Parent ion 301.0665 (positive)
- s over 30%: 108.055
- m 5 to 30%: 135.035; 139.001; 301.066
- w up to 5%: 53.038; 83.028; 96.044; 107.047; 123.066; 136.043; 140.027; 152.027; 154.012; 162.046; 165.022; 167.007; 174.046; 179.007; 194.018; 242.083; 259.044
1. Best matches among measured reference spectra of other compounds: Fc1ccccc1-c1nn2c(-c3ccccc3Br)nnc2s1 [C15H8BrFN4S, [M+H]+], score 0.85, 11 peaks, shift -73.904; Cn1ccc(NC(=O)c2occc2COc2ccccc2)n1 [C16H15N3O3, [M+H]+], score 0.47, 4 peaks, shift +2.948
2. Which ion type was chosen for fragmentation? [M+H]+
3. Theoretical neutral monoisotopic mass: 300.0593
4. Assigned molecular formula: C13H9FN6S
5. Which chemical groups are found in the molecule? benzene ring; pyrazole; aryl fluoride
6. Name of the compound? 6-(3-fluorophenyl)-3-(3-methyl-1H-pyrazol-5-yl)[1,2,4]triazolo[3,4-b][1,3,4]thiadiazole
7. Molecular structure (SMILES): c1ccc(-c2nn3c(-c4cc(C)[nH]n4)nnc3s2)cc1F
8. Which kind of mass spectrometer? Orbitrap ID-X
9. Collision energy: NCE 45%
